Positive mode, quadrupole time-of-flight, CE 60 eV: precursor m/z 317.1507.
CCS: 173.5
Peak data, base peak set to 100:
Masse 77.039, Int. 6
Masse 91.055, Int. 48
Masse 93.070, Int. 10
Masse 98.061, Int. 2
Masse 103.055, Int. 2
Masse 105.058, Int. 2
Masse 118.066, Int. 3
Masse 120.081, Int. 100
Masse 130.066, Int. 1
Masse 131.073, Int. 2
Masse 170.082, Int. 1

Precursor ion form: [M+H]+
Provide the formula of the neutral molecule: C17H20N2O4
Substructure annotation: carboxylic acid; amide; lactam; benzene ring; pyrrolidine
In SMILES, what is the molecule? Cc1ccc(N2CC(C(=O)N3CCC(C(=O)O)C3)CC2=O)cc1
